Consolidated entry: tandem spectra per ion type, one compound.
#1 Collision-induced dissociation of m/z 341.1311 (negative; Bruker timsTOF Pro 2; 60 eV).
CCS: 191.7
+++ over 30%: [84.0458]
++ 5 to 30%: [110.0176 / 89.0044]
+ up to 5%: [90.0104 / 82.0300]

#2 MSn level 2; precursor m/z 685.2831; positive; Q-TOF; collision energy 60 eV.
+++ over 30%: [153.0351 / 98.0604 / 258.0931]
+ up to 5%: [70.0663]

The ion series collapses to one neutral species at 342.1384 from 341.1311 as [M-H]-, 342.1379 from 685.2831 as [2M+H]+.
Q: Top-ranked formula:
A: C19H19FN2O3
Q: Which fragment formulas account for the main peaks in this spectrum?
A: from the [2M+H]+ precursor, 258.0931 C15H13FNO2+; 153.0351 C8H6FO2+; 98.0604 C5H8NO+
Q: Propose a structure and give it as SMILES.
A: O(C)c1cc(C(=O)Nc2ccc(CN3CCCC3=O)cc2)ccc1F
Q: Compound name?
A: 4-fluoro-3-methoxy-N-{4-[(2-oxopyrrolidin-1-yl)methyl]phenyl}benzamide
